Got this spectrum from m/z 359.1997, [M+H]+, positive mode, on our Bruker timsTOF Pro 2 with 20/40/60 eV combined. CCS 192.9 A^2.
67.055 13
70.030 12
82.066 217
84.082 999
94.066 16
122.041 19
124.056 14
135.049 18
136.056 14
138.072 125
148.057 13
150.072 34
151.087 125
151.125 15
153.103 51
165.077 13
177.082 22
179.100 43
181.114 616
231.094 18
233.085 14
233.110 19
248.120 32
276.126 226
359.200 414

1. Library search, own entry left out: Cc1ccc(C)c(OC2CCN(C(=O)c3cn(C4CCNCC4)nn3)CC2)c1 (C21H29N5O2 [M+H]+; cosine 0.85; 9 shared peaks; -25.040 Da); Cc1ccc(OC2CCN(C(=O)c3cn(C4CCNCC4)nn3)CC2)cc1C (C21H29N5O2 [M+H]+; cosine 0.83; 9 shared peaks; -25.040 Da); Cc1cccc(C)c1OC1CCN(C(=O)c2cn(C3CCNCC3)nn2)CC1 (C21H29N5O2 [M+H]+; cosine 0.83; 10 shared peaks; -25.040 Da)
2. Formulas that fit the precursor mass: C18H23FN6O (+1.9 ppm), C11H31N6O3PS (+2.3 ppm), C13H26N8O2S (+6.9 ppm); 52 CHNOPSFCl formulas within 10 ppm
3. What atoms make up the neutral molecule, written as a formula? C18H23FN6O
4. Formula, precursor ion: C18H24FN6O+
5. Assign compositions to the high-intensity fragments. 276.126 C13H15FN5O+, 181.114 C10H14FN2+, 179.100 C10H12FN2+, 150.072 C9H9FN+, 138.072 C8H9FN+, 84.082 C5H10N+, 82.066 C5H8N+
6. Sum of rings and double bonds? 10
7. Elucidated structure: O=C(c1cn(C2CCNCC2)nn1)N1CCN(c2ccc(F)cc2)CC1
